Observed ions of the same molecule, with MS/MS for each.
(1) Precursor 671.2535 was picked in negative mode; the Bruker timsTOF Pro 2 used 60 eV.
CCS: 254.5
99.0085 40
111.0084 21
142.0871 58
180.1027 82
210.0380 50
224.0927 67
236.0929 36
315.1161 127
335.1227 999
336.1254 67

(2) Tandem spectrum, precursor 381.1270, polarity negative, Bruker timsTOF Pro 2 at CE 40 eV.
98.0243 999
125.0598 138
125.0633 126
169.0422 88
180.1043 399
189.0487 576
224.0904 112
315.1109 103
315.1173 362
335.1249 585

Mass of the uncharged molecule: 336.1304 from 671.2535 as [2M-H]-; 336.1288 from 381.1270 as [M+HCOO]-.
Elemental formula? C14H19F3N2O4
Can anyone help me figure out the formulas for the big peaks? from the [M+HCOO]- precursor, 335.1249 C14H18F3N2O4-; 189.0487 C7H7F2N2O2-; 169.0422 C7H6FN2O2-; 125.0598 C7H9O2-; 98.0243 C4H4NO2-
Which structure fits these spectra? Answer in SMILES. O=C(O)C1CCC(NC(=O)C2CC(=O)N(CC(F)(F)F)C2)CC1
